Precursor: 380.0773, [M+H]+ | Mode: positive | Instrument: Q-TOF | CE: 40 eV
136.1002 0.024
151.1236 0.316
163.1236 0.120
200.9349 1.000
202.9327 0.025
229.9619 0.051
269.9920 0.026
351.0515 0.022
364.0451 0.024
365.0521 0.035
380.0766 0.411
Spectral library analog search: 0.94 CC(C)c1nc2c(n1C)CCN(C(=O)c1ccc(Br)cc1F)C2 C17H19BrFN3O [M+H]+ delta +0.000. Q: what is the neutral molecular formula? C17H19BrFN3O. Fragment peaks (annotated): 365.0521 C16H17BrFN3O+; 229.9619 C8H6BrFNO+; 200.9349 C7H3BrFO+. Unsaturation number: 9. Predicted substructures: amide; benzene ring; imidazole; aryl fluoride; aryl bromide. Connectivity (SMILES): CC(C)c1nc2c(n1C)CCN(C(=O)c1c(F)cccc1Br)C2.
